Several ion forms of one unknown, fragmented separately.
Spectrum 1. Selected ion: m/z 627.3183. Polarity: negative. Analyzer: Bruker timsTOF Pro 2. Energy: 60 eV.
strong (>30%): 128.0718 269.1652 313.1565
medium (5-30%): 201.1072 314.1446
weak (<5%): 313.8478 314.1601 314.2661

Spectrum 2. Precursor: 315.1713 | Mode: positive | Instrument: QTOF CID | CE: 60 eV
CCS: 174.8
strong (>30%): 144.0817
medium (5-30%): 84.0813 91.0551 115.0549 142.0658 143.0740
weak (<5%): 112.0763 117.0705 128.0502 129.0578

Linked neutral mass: 314.1628 from 627.3183 as [2M-H]-; 314.1640 from 315.1713 as [M+H]+
1. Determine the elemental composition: C18H22N2O3
2. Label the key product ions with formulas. from the [M+H]+ precursor, 144.0817 C10H10N+; 143.0740 C10H9N+; 142.0658 C10H8N+; 115.0549 C9H7+; 84.0813 C5H10N+
3. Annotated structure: O=C(CCc1c[nH]c2c(C)cccc12)N1CCC(C)(C(=O)O)C1
